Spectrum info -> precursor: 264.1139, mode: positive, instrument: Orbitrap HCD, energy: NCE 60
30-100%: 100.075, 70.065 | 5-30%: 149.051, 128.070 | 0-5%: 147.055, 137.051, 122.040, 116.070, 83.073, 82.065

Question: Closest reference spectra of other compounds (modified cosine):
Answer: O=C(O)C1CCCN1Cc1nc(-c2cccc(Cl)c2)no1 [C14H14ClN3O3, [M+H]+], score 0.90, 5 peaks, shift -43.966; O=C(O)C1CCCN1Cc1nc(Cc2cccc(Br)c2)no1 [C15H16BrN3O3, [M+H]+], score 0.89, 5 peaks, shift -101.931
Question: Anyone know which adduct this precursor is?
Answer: [M+H]+
Question: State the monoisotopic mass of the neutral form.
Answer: 263.1070
Question: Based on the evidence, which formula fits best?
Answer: C13H14FN3O2
Question: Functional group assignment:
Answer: carboxylic acid, tertiary amine, benzene ring, pyrrolidine, imidazole, aryl fluoride
Question: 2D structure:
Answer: C1CCN(Cc2nc3c(F)cccc3[nH]2)C1C(=O)O
